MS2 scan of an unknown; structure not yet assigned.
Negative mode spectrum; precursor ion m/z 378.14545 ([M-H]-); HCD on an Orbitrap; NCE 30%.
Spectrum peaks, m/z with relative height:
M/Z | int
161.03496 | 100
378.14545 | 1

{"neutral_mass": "379.1532", "precursor_ion": "C21H20N3O4-", "fragments": "161.03496 C8H5N2O2-", "formula": "C21H21N3O4", "rdbe": "13", "groups": "amide, methoxy, benzene ring, pyrimidine", "smiles": "COc1cccc(C2(NC(=O)CCn3c(=O)[nH]c(=O)c4ccccc43)CC2)c1"}
